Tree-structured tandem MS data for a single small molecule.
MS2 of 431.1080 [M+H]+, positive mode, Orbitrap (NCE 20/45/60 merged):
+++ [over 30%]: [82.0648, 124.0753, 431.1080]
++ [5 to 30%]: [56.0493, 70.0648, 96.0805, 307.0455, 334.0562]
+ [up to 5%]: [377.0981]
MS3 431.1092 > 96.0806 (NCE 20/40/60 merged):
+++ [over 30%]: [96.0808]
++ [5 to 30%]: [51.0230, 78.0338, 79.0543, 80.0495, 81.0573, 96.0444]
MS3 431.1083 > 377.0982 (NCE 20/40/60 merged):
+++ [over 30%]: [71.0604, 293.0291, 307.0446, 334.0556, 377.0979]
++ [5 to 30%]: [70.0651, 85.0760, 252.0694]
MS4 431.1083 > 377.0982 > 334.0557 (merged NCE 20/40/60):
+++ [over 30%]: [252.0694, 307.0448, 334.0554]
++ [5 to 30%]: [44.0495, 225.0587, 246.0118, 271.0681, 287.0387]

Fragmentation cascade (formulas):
C21H18ClF2N4O2+ -(C15H8ClF2N3O2)-> C6H10N+
C21H18ClF2N4O2+ -(C3H2O)-> C18H16ClF2N4O+ -(C2H5N)-> C16H11ClF2N3O+
- What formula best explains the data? C21H17ClF2N4O2
- Structure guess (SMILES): C=CC(=O)N1CCN(c2ncnc3c(F)c(-c4c(O)cccc4F)c(Cl)cc23)CC1
